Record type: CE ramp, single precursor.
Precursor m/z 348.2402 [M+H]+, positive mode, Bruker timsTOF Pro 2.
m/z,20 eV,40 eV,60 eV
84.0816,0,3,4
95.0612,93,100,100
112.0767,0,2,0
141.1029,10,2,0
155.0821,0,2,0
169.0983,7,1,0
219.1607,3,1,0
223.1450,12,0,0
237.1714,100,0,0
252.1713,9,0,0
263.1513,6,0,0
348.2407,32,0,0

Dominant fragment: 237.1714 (C12H21N4O+) at low energy, 95.0612 (C5H7N2+) at high energy.
Top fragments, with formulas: 237.1714 C12H21N4O+, 223.1450 C12H19N2O2+, 95.0612 C5H7N2+. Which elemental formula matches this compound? C18H29N5O2. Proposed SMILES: CN(Cc1cnn(C)c1)C(=O)C1CCCN(C(=O)NC2CCCC2)C1.
